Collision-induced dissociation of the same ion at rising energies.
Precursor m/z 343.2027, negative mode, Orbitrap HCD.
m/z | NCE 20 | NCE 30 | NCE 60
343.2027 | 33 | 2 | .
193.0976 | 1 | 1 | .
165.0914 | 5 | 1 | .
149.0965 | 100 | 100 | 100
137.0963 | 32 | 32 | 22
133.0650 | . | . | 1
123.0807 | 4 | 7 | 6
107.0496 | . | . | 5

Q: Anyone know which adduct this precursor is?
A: [M-H]-
Q: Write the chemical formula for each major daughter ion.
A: 149.0965 C10H13O-, 137.0963 C9H13O-
Q: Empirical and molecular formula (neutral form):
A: C20H28N2O3
Q: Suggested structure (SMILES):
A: Cc1ccc(C(C)C)c(OCC(=O)NN=C2CC(=O)CC(C)(C)C2)c1
